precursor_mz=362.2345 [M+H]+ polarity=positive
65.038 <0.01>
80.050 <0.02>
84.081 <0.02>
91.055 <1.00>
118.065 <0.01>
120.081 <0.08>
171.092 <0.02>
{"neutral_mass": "361.2266", "candidate_formulas": "C22H27N5 (+1.6 ppm), C16H32ClN5O2 (+7.7 ppm), C19H31N5S (-7.7 ppm), C16H31F4NO3 (+8.9 ppm), C14H28FN7O3 (+9.6 ppm); 23 CHNOPSFCl formulas within 10 ppm", "formula": "C22H27N5", "fragments": "120.081 C8H10N+, 91.055 C7H7+", "smiles": "CN1CCC(CNCc2cnn(Cc3ccccc3)c2)C1c1cccnc1", "name": "[(1-benzyl-1H-pyrazol-4-yl)methyl]({[(2R,3S)-1-methyl-2-(pyridin-3-yl)pyrrolidin-3-yl]methyl})amine", "instrument": "Bruker timsTOF Pro 2", "collision_energy": "60 eV", "ccs": "181.2"}
